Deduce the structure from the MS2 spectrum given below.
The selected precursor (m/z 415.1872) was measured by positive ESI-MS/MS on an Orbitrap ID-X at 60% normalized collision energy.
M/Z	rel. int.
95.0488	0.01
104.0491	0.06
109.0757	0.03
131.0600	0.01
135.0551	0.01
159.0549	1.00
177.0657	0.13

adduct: [M+H]+
neutral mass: 414.1804
precursor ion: C23H23N6O2+
fragments: 177.0657 C9H9N2O2+; 159.0549 C9H7N2O+; 109.0757 C6H9N2+; 104.0491 C7H6N+
formula: C23H22N6O2
rdbe: 16
groups: amide; benzene ring; imidazole; pyrazole
smiles: Cc1cc(NC(=O)c2nn(C)c3ccccc23)ccc1NC(=O)c1cnc2n1CCC2
